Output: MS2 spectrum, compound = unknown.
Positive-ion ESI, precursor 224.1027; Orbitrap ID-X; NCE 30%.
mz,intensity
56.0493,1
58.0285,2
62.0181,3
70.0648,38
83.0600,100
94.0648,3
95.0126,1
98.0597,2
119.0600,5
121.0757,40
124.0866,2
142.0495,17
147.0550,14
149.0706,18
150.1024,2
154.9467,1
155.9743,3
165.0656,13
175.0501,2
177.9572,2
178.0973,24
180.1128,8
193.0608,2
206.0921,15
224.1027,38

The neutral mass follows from [M+H]+ as 224.1027 - 1.0073 = 223.0954 Da.
Candidates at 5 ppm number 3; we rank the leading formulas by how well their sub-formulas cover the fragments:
C10H13N3O3 -1.2 ppm, 96%
C8H15F2N3S -0.2 ppm, 52%
C5H14ClN7O +2.6 ppm, 49%
Since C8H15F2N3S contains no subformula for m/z 178.0973, and C10H13N3O3 yields C9H12N3O+, the latter is preferred.
Fragment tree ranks C10H13N3O3 first (-1.2 ppm, RDBE 6).
Breaking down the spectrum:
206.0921 C10H12N3O2+, loss of water (H2O)
178.0973 C9H12N3O+, loss of formic acid (or H2O + CO) (CH2O2)
165.0656 C8H9N2O2+, loss of C2H5NO
149.0706 C8H9N2O+, loss of C2H5NO2
147.0550 C8H7N2O+, loss of C2H7NO2
142.0495 C6H8NO3+, loss of C4H6N2
121.0757 C7H9N2+, loss of C3H5NO3
83.0600 C4H7N2+, loss of C6H7NO3
70.0648 C4H8N+, loss of C6H6N2O3; pyrrolinium (proline/pyrrolidine immonium)
Likely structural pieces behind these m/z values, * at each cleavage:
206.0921 *C(=O)C1CC(=O)N(C)C1c1ccnn1C
178.0973 *C1CC(=O)N(C)C1c1ccnn1C
165.0656 *CC(C(=O)O)C(*)c1ccnn1C
142.0495 *C1C(C(=O)O)CC(=O)N1C
So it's CN1C(=O)CC(C(=O)O)C1c1ccnn1C, which fits C10H13N3O3.
